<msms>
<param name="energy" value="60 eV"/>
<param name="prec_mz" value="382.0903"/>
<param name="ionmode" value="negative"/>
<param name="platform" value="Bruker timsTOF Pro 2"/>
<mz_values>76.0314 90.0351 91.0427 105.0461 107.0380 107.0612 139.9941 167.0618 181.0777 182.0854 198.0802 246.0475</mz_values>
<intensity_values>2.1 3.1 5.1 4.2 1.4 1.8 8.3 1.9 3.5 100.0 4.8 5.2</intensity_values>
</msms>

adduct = [M-H]-
formula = C16H21N3O4S2
groups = aniline nitrogen, sulfonamide, benzene ring, pyridine
smiles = CCN(CC)S(=O)(=O)c1ccc(S(=O)(=O)Nc2ncccc2C)cc1
